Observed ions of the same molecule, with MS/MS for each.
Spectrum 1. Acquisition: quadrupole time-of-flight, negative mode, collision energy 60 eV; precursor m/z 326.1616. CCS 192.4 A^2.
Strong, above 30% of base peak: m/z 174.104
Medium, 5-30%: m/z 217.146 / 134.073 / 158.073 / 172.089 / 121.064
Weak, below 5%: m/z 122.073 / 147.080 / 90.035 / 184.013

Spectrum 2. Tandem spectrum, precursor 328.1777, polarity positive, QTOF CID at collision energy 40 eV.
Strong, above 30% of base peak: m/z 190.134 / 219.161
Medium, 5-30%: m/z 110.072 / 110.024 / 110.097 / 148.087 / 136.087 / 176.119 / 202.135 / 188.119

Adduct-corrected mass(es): 327.1689 from 326.1616 as [M-H]-; 327.1704 from 328.1777 as [M+H]+.
- Formula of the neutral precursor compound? C17H21N5O2
- Identify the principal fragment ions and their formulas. from the [M-H]- precursor, 217.146 C12H17N4-; 174.104 C10H12N3-; 172.089 C10H10N3-; 158.073 C9H8N3-; 134.073 C7H8N3-
- Structure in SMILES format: c1cc(CC(=O)N2CC(c3nc(C4CC4)n[nH]3)C(C3CC3)C2)no1
